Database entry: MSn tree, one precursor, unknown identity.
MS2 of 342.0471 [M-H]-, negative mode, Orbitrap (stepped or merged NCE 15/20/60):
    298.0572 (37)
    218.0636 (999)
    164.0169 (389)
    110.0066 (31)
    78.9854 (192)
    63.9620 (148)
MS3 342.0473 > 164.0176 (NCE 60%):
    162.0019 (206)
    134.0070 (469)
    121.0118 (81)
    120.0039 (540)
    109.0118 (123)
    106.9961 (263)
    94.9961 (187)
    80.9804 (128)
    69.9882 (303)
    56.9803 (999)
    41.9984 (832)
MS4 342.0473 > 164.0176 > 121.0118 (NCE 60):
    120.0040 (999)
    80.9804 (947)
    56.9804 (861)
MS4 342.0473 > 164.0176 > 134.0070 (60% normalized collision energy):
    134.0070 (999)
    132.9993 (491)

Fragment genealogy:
C14H16NO5S2- -(C6H10O4S)-> C8H6NOS- -(CHNO)-> C7H5S-
C14H16NO5S2- -(C6H10O4S)-> C8H6NOS- -(CH2O)-> C7H4NS-
{"formula": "C14H17NO5S2", "smiles": "CS(=O)(=O)c1ccc(CNC(=O)C2(C(=O)O)CC=CCC2)s1"}
